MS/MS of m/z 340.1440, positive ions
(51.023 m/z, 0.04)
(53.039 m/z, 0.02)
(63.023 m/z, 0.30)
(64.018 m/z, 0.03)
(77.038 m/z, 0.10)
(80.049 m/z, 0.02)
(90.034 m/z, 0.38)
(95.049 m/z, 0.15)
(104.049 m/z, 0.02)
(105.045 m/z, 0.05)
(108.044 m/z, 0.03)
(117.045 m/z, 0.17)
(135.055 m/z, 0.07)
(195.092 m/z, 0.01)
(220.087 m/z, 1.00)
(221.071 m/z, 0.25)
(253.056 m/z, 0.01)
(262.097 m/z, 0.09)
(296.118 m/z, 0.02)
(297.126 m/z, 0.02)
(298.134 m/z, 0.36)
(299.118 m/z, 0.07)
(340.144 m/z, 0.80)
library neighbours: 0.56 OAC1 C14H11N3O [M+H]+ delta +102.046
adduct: [M+H]+
neutral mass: 339.1372
candidate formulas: C12H23F2N5S2 (+1.3 ppm), C22H17N3O (-1.3 ppm), C14H19ClFN7 (-2.1 ppm), C17H17F4N3 (+2.5 ppm); 25 CHNOPSFCl formulas within 5 ppm
formula: C22H17N3O
smiles: CC(=O)Nc1ccc2nc(-c3ccccc3)c(-c3ccccc3)nc2c1
name: N-(2,3-diphenyl-6-quinoxalinyl)acetamide
instrument: Orbitrap ID-X, MSn scans merged into one pseudo-MS2
collision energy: merged NCE 20/40/45/60
